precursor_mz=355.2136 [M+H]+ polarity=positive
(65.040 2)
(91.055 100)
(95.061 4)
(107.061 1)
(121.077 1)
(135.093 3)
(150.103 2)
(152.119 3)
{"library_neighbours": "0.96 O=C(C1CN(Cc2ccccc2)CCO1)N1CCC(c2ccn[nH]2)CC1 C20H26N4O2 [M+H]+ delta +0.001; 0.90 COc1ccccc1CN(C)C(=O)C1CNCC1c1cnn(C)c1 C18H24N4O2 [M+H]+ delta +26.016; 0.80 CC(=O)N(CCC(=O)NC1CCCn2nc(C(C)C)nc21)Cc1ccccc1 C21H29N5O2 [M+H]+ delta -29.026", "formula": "C20H26N4O2", "fragments": "95.061 C5H7N2+, 91.055 C7H7+", "groups": "amide, tertiary amine, benzene ring, piperidine, morpholine, imidazole", "smiles": "C1CC(c2c[nH]cn2)CCN1C(=O)C1CN(Cc2ccccc2)CCO1", "instrument": "Bruker timsTOF Pro 2", "collision_energy": "60 eV", "ccs": "188.1"}
